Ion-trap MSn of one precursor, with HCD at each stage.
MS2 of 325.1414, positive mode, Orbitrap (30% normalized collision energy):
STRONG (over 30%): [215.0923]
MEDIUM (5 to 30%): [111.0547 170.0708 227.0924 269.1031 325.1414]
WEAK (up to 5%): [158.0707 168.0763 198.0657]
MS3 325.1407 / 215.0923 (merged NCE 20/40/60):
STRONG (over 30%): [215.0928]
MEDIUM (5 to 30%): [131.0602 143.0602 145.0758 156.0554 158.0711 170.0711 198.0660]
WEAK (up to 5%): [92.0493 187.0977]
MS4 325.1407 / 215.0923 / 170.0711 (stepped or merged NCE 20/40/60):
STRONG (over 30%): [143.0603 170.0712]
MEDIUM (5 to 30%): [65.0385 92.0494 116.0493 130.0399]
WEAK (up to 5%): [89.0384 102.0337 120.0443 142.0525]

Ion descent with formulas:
C16H17N6O2+, minus C5H6N2O gives C11H11N4O+, minus CH3NO gives C10H8N3+
ADDUCT	[M+H]+
FORMULA	C16H16N6O2
SMILES	Cc1noc(CCN2CC(O)=C(c3nc4ccccc4[nH]3)C2=N)n1
